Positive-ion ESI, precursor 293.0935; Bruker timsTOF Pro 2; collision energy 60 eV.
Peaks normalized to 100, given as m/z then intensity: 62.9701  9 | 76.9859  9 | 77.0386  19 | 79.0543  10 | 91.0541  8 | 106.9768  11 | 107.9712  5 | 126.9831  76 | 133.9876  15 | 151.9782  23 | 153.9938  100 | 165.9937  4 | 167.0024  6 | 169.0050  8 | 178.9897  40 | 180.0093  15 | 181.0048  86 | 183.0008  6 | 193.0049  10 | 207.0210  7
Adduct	[M+H]+
Neutral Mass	292.0857
Formula	C12H15F3N2OS
Rdbe	5
Smiles	OC1(C2CCN(c3ncc(C(F)(F)F)s3)CC2)CC1
